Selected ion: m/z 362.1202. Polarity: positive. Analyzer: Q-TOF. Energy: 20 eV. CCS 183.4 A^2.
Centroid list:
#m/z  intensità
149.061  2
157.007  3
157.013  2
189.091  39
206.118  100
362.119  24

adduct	[M+H]+
neutral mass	361.1126
precursor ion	C19H18F2NO4+
fragments	206.118 C12H16NO2+, 189.091 C12H13O2+
formula	C19H17F2NO4
rdbe	11
groups	amide; phenol; benzene ring; aryl fluoride
smiles	O=C(NC(c1ccc2c(c1)OCCO2)C1CC1)c1c(O)cc(F)cc1F
